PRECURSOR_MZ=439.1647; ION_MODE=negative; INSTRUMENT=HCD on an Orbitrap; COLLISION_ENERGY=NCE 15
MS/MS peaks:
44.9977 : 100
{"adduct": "[M+HCOO]-", "formula": "C20H27ClN2O4", "groups": "amide; alcohol; benzene ring; piperidine; morpholine; aryl chloride", "smiles": "CCC(O)(C(=O)N1CCC(C(=O)N2CCOCC2)CC1)c1cccc(Cl)c1"}
